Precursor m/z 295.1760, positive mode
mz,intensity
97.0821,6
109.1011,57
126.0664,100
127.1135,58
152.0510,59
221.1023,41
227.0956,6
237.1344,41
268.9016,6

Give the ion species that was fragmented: [M+H]+. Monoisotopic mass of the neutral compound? 294.1692. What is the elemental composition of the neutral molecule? C14H22N4O3. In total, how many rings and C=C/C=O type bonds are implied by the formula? 6. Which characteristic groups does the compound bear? methoxy, urea, pyrimidine. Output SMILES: COc1cncnc1NC(=O)NC1CC(C)(C)OC1(C)C. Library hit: 1-(5-methoxypyrimidin-4-yl)-3-(2,2,5,5-tetramethyloxolan-3-yl)urea. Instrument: Bruker timsTOF Pro 2. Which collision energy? 20/60 eV combined. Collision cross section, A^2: 173.1.
